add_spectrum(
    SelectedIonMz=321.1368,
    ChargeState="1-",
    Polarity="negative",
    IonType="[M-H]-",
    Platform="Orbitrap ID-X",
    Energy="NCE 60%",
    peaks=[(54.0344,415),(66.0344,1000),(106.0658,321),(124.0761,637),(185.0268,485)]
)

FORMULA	C17H23ClN2O2
SMILES	C(C)C(NC(=O)N1C2CCC1C(CO)C2)c1ccc(Cl)cc1
